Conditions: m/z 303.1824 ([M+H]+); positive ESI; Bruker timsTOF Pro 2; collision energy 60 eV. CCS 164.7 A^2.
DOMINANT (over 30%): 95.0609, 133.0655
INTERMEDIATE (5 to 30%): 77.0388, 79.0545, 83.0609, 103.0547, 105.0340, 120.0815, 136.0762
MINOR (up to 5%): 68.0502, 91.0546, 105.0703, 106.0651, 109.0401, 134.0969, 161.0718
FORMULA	C16H22N4O2
SMILES	C(C)(=O)NCc1ccc(C2CCCN2Cc2cncn2C)o1
